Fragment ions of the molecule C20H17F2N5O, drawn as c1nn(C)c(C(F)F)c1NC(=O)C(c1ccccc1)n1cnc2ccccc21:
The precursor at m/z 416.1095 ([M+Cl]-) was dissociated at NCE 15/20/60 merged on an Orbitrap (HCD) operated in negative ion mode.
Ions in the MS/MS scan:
92.0502 2
102.0346 10 C7H4N-
129.0456 14 C8H5N2-
147.0562 22
205.0771 4 C14H9N2-
207.0923 49 C14H11N2-
380.1325 100 C20H16F2N5O-
